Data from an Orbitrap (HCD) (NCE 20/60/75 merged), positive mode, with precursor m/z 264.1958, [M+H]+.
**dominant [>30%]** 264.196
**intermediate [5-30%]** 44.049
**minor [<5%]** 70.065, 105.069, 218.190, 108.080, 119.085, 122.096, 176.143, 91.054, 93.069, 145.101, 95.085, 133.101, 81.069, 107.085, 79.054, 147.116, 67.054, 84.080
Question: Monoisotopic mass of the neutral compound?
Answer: 263.1885
Question: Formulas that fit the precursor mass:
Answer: C16H25NO2 (0.0 ppm), C9H25N7S (-2.6 ppm), C11H26ClN5 (+3.2 ppm), C13H26FNO3 (-4.4 ppm)
Question: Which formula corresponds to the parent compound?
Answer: C16H25NO2
Question: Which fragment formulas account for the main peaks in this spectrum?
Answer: 105.069 C8H9+; 70.065 C4H8N+; 44.049 C2H6N+
Question: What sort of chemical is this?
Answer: Indoles and derivatives
Question: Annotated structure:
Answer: CC(C)C1C2OC(=O)C1C1CCC3CN(C)C2C31C
Question: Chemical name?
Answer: Dendrobine
Question: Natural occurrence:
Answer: Dendrobium nobile, Dendrobium linawianum and others
